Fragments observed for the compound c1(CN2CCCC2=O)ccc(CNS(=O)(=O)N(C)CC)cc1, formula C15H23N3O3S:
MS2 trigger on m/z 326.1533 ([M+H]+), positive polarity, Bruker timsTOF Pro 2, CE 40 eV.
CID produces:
91.0545 (30, C7H7+), 98.0603 (2, C5H8NO+), 103.0549 (5, C8H7+), 105.0707 (14, C8H9+), 118.0661 (22, C8H8N+), 119.0499 (4), 120.0819 (6, C8H10N+), 132.0818 (10, C9H10N+), 143.0861 (3, C11H11+), 145.1016 (5, C11H13+), 146.0972 (3, C10H12N+), 160.1131 (13, C11H14N+), 170.0970 (4, C12H12N+), 188.1078 (100, C12H14NO+)
